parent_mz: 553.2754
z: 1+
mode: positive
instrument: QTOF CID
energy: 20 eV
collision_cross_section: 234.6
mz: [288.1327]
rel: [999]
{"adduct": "[2M+Na]+", "neutral_mass": "265.1426", "formula": "C13H19N3O3", "precursor_ion": "C26H38N6NaO6+", "rdbe": "6"}
